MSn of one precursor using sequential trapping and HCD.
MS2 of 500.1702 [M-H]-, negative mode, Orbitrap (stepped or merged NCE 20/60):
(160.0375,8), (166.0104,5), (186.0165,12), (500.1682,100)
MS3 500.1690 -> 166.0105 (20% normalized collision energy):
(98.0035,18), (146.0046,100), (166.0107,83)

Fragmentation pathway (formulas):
C28H21F3N5O- -(C20H19FN4)-> C8H2F2NO-
1. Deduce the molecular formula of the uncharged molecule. C28H22F3N5O
2. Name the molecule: FGFR1/DDR2 inhibitor 1
3. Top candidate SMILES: Cc1ccc(C(=O)Nc2cccc(C(F)(F)F)c2)cc1-c1ccc2c(-c3cnn(C4CC4)c3)n[nH]c2c1
